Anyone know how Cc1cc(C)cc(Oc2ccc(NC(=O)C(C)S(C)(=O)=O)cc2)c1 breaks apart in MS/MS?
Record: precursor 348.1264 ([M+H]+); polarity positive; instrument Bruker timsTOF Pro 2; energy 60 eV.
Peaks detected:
m/z 91.0550|38 <C7H7+>, 93.0592|100, 105.0708|48 <C8H9+>, 108.0452|66 <C6H6NO+>, 118.0663|38 <C8H8N+>, 119.0733|32 <C8H9N+>, 180.0820|35 <C13H10N+>, 250.1236|42 <C17H16NO+>
Ion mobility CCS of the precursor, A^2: 192.2
